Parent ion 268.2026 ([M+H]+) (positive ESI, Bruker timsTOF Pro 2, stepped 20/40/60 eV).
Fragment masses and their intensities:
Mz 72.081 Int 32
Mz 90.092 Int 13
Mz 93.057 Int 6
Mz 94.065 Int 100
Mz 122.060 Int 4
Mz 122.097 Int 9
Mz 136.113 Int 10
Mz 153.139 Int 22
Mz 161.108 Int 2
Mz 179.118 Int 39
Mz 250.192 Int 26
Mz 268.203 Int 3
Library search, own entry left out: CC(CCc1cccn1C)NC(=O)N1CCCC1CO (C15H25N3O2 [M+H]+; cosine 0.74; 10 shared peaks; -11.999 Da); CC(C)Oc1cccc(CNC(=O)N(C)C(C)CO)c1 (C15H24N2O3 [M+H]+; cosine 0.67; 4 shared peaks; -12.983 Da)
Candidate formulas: C7H25N9S (-0.1 ppm), C11H26FN3O3 (-1.9 ppm), C14H25N3O2 (+2.4 ppm); 5 CHNOPSFCl formulas within 10 ppm
State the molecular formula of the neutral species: C14H25N3O2
The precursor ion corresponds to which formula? C14H26N3O2+
Main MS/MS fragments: 250.192 C14H24N3O+; 179.118 C10H15N2O+; 153.139 C9H17N2+; 136.113 C9H14N+; 122.097 C8H12N+; 94.065 C6H8N+; 90.092 C4H12NO+; 72.081 C4H10N+
Groups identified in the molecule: alcohol; urea
Predicted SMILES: CC(CCc1cccn1C)NC(=O)NCC(C)(C)O
